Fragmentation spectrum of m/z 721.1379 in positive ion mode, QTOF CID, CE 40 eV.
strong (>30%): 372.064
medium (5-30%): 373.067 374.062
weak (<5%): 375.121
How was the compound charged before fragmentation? [2M+Na]+
Q: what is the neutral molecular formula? C15H13ClFN5O2
